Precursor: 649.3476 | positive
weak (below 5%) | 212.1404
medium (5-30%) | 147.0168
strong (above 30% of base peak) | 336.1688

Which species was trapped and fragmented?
[2M+Na]+
Empirical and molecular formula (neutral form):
C18H23N3O2
Proposed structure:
o1nc(NC(=O)N(C)C2CCC(c3ccccc3)CC2)cc1C
Which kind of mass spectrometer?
Bruker timsTOF Pro 2
Which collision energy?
40 eV
Collision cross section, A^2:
272.5
